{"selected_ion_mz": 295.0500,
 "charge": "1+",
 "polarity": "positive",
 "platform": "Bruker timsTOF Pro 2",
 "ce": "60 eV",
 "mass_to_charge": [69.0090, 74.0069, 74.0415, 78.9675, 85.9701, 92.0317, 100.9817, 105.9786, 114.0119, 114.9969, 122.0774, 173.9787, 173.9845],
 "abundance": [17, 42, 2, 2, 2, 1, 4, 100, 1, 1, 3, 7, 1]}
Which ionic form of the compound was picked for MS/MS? [M+H]+. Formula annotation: C9H12F2N4OS2. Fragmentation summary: 173.9787 C4H4N3OS2+, 122.0774 C5H10F2N+. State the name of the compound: 3-cyclopropyl-3-(2,2-difluoroethyl)-1-[3-(methylsulfanyl)-1,2,4-thiadiazol-5-yl]urea. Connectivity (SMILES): CSc1nsc(NC(=O)N(CC(F)F)C2CC2)n1.
